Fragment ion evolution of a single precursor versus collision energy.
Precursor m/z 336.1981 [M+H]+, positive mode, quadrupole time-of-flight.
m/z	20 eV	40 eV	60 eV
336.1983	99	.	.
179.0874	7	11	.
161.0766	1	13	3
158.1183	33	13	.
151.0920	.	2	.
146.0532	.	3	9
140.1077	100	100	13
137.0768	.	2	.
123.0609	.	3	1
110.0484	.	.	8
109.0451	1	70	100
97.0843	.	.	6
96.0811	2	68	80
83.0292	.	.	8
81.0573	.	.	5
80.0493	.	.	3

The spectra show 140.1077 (C8H14NO+) as the strongest signal at low energy, with 109.0451 (C7H6F+) taking its place at high energy.
- Annotated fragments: 179.0874 C11H12FO+; 161.0766 C11H10F+; 158.1183 C8H16NO2+; 140.1077 C8H14NO+; 109.0451 C7H6F+; 96.0811 C6H10N+
- Assigned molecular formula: C19H26FNO3
- Candidate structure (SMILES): CC(CC(=O)N1CCCC(CCC(=O)O)C1)Cc1cccc(F)c1
